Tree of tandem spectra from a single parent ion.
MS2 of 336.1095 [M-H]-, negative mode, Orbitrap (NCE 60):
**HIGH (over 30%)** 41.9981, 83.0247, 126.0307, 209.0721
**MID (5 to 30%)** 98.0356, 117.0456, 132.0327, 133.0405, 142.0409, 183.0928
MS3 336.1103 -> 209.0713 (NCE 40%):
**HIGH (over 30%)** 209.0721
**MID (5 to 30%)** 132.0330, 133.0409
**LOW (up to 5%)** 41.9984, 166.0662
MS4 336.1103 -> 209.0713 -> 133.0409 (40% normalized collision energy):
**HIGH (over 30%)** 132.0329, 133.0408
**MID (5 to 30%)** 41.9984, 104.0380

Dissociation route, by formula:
C17H14N5O3- -(C4H5N3O2)-> C13H9N2O- -(C6H4)-> C7H5N2O-
Molecular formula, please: C17H15N5O3. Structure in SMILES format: Nc1c(C(=O)Nc2ccccc2Nc2ccccc2)[nH]c(=O)[nH]c1=O.
